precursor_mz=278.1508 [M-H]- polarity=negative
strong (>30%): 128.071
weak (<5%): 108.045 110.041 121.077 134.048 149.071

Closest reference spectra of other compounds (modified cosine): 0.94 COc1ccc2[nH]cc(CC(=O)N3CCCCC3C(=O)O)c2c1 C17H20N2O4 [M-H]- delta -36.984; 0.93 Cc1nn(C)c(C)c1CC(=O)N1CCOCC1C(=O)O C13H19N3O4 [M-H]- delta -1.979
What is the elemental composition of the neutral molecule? C14H21N3O3
Fragment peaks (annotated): 134.048 C7H6N2O-, 128.071 C6H10NO2-
Annotation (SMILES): Cc1nn(C)c(C)c1CC(=O)N(CC(=O)O)CC1CC1
Instrument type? Orbitrap ID-X
Energy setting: NCE 60
